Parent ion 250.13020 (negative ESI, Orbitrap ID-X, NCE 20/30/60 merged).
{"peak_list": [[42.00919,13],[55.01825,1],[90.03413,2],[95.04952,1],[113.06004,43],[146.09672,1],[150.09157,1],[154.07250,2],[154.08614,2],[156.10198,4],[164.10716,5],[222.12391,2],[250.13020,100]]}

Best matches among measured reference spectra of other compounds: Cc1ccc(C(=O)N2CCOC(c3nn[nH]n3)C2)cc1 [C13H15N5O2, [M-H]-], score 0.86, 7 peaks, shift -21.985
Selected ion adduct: [M-H]-
If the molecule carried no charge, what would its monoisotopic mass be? 251.1382
Which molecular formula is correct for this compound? C11H17N5O2
Give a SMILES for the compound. CC1(C)CC1C(=O)N1CCOC(c2nn[nH]n2)C1
